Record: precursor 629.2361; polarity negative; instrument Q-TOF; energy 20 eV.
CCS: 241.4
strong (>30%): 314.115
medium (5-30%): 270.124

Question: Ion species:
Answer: [2M-H]-
Question: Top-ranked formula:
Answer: C16H17N3O4
Question: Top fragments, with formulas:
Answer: 314.115 C16H16N3O4-; 270.124 C15H16N3O2-
Question: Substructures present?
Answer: carboxylic acid, amide, benzene ring, pyrazole
Question: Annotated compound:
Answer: 1-[3-({[(2S)-oxolan-2-yl]formamido}methyl)phenyl]-1H-pyrazole-3-carboxylic acid
Question: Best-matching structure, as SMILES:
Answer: O=C(O)c1ccn(-c2cccc(CNC(=O)C3CCCO3)c2)n1
